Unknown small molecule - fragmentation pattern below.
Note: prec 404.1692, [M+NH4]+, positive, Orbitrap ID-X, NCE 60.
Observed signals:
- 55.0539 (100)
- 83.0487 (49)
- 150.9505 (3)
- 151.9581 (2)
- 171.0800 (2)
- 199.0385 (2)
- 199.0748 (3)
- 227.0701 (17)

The [M+NH4]+ assignment implies a neutral mass of 404.1692 - 18.0338 = 386.1354 Da.
Formula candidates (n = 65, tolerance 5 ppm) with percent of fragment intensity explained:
C22H23FO3S +0.5 ppm, 97%
C15H23FN6OS2 -1.3 ppm, 94%
C15H29ClFN2O2PS -1.6 ppm, 96%
C17H26F4OS2 -1.9 ppm, 93%
C21H22O7 -3.1 ppm, 97%
Equal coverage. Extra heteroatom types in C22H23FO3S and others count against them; C21H22O7 stands (-3.1 ppm, RDBE 11).
Diagnostic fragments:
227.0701 C14H11O3+, loss of C7H15NO4
83.0487 C5H7O+, loss of C16H19NO6
55.0539 C4H7+, loss of C17H19NO7
Which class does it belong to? Coumarins and derivatives / Pyranocoumarins
The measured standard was DL-Praeruptorin A (C21H22O7), SMILES CC=C(C)C(=O)OC1C(OC(C)=O)c2c(ccc3ccc(=O)oc23)OC1(C)C.
